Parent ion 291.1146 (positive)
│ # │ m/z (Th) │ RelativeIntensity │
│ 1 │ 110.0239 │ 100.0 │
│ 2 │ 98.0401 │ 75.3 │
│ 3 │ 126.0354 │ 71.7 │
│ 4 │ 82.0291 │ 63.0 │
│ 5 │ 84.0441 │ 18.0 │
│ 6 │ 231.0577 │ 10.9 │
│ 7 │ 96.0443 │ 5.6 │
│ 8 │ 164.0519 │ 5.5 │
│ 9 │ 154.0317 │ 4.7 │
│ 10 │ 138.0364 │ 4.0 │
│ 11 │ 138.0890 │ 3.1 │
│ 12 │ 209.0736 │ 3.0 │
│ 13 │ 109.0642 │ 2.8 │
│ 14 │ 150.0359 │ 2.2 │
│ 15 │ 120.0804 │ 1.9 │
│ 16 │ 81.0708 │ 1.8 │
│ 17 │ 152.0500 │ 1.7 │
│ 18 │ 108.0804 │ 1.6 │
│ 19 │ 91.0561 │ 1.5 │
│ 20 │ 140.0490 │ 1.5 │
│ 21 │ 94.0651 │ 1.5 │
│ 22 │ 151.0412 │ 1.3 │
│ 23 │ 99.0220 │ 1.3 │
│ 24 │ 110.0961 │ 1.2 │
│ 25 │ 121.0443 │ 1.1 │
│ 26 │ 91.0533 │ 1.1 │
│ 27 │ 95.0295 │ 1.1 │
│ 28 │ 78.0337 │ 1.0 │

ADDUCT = [M+H]+
FORMULA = C15H15FN2O3
PRECURSOR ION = C15H16FN2O3+
FRAGMENTS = 231.0577 C12H8FN2O2+; 164.0519 C9H7FNO+; 154.0317 C7H5FNO2+; 126.0354 C6H5FNO+; 110.0239 C5H4NO2+; 98.0401 C5H5FN+; 84.0441 C4H6NO+; 82.0291 C4H4NO+
GROUPS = amide, benzene ring, aryl fluoride
SMILES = Cc1cc(C(=O)Nc2ccc(F)cc2OCC2CC2)on1
INSTRUMENT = Bruker timsTOF Pro 2
COLLISION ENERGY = 40 eV
CCS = 168.4
